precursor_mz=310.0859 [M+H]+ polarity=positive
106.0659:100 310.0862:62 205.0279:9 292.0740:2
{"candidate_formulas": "C13H15N3O4S (+1.0 ppm), C14H8FN7O (+3.8 ppm), C17H7N7 (+7.5 ppm), C13H12FN3O5 (+8.2 ppm); 57 CHNOPSFCl formulas within 10 ppm", "formula": "C13H15N3O4S", "smiles": "CNS(=O)(=O)c1ccc(C(=O)NC(C)c2ccccn2)o1", "instrument": "Bruker timsTOF Pro 2", "collision_energy": "20 eV", "ccs": "173.6"}
